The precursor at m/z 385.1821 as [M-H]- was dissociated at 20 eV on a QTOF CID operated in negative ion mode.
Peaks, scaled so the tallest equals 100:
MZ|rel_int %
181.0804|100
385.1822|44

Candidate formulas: C17H35ClO5S (0.0 ppm), C14H29F2N4O4P (-0.2 ppm), C19H26N6OS (+1.3 ppm), C17H32ClFO6 (+5.8 ppm), C23H28ClFN2 (-8.1 ppm); 82 CHNOPSFCl formulas within 10 ppm
Formula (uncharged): C19H26N6OS
Proposed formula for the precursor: C19H25N6OS-
functional_groups: urea, piperidine, thiazole
Structure, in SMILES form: CCC1CCc2nc(NC(=O)NC3CCN(c4cccnn4)CC3)sc2C1
